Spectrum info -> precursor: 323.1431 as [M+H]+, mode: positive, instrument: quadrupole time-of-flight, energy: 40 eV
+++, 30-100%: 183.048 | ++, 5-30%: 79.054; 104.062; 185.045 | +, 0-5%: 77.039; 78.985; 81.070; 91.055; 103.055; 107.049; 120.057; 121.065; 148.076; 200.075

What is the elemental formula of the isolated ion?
C16H23N2O3S+
Determine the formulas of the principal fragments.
183.048 C9H11O2S+, 104.062 C8H8+, 79.054 C6H7+
Write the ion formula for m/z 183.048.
C9H11O2S+
Q: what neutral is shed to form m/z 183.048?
C7H12N2O
Key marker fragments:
77.039 = phenyl
Based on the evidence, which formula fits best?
C16H22N2O3S
Which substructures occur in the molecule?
amide; primary amine; benzene ring
Candidate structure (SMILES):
c1(CCNC(=O)C2CC(N)C3CC23)ccccc1S(C)(=O)=O
Can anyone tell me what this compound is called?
rac-(1R,2R,4S,5S)-4-amino-N-[2-(2-methanesulfonylphenyl)ethyl]bicyclo[3.1.0]hexane-2-carboxamide
